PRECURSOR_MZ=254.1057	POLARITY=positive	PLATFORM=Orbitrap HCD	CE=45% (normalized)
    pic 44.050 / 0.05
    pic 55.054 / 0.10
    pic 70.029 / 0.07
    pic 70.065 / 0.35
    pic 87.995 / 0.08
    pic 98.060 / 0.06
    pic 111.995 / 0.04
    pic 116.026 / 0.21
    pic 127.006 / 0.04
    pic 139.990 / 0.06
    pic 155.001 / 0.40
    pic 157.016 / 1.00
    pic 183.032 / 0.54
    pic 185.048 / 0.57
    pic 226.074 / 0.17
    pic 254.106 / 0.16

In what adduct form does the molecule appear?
[M+H]+
State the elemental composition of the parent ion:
C12H17ClN3O+
Fragmentation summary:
185.048 C8H10ClN2O+, 183.032 C8H8ClN2O+, 157.016 C6H6ClN2O+, 155.001 C6H4ClN2O+, 70.065 C4H8N+
Formula:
C12H16ClN3O
Ring/double-bond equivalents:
6
Please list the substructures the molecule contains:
amide; aniline nitrogen; pyridine; pyrrolidine; aryl chloride
In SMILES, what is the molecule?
CCNc1ncc(C(=O)N2CCCC2)cc1Cl
